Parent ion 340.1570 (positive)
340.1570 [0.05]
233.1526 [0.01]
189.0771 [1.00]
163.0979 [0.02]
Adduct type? [M+H]+. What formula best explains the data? C18H18FN5O. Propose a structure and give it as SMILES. c1(NC(=O)c2cn(C)nc2-c2cnn(C)c2)ccc(F)c(C2CC2)c1. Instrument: Orbitrap ID-X. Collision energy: NCE 30.
